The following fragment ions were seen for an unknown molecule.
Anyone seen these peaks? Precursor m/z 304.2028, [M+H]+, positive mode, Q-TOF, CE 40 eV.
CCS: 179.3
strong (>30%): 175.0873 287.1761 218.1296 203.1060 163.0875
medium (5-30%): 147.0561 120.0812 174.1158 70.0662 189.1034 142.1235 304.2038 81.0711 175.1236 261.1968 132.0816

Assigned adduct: [M+H]+. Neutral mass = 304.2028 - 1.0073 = 303.1955 Da.
11 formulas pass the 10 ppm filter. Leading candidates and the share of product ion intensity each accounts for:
C10H25N9S +0.5 ppm, 26%
C14H26FN3O3 -1.0 ppm, 26%
C17H25N3O2 +2.8 ppm, 100%
C12H26ClN7 +5.6 ppm, 83%
C10H22FN9O +7.9 ppm, 65%
Peak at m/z 142.1235: consistent with C8H16NO+ from C17H25N3O2, impossible for C12H26ClN7.
Formula C17H25N3O2 matches the most product ion signal (+2.8 ppm, 7 rings plus double bonds).
How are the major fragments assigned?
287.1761 C17H23N2O2+, loss of ammonia (H3N)
218.1296 C12H16N3O+, loss of C5H10O
189.1034 C11H13N2O+, loss of C6H13NO
175.0873 C10H11N2O+, loss of C7H15NO
174.1158 C11H14N2+, loss of C6H12NO2
163.0875 C9H11N2O+, loss of C8H15NO
147.0561 C8H7N2O+, loss of C9H19NO
120.0812 C8H10N+, loss of C9H16N2O2
70.0662 C4H8N+, loss of C13H18N2O2
Bond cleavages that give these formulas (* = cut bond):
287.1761 *C(=O)c1ccc(N2CCN(CC3CCCOC3)CC2)cc1
218.1296 *CN1CCN(c2ccc(C(N)=O)cc2)CC1
174.1158 *CN1CCN(c2ccc(*)cc2)CC1
We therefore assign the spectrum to NC(=O)c1ccc(N2CCN(CC3CCCOC3)CC2)cc1, a compound of formula C17H25N3O2.
Spatial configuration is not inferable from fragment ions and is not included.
